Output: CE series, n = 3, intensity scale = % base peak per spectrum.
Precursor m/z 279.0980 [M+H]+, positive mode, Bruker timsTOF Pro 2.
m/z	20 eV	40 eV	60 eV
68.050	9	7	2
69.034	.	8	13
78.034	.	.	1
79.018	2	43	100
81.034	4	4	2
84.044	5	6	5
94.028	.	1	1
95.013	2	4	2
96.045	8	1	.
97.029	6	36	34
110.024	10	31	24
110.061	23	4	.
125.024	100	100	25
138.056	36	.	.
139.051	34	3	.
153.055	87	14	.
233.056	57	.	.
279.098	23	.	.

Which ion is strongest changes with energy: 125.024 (C6H5O3+) at the low end, 79.018 (C5H3O+) at the high end.
From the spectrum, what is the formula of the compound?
C13H14N2O5
Structure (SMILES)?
CCOC(=O)c1ccc(CNC(=O)c2cc(C)on2)o1
Which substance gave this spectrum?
ethyl 5-{[(5-methyl-1,2-oxazol-3-yl)formamido]methyl}furan-2-carboxylate
